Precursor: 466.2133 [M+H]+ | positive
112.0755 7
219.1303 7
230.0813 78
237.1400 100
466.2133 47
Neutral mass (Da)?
465.2064
Elemental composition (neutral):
C26H28FN3O4
Resolved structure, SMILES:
Cc1ccc2c(c1)C(=O)N(CCCC(=O)N1CCC(C(=O)NCc3ccc(F)cc3)CC1)C2=O
MS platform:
Orbitrap ID-X
Which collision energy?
NCE 20%
